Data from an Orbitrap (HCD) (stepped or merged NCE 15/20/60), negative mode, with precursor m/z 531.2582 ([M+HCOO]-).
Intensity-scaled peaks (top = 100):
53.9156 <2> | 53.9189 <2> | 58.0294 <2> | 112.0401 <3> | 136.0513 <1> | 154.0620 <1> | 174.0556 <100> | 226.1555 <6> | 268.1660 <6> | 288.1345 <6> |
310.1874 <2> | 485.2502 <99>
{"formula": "C24H34N6O5", "smiles": "O=C(NC(CCCN=C(N)N)C(=O)Nc1ccc2c(C)cc(=O)oc2c1)C(CC(C)C)NC(C)=O", "name": "Ac-Leu-Arg-AMC"}
